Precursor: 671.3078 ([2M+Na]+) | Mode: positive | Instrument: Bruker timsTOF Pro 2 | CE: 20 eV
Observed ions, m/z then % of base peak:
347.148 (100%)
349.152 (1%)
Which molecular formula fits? C18H20N4O2. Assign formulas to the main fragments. 347.148 C18H20N4NaO2+.
